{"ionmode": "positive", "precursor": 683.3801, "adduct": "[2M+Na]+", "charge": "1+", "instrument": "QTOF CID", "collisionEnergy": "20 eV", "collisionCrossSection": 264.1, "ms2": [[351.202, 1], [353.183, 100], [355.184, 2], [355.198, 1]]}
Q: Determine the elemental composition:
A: C19H26N2O3
Q: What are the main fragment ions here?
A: 353.183 C19H26N2NaO3+
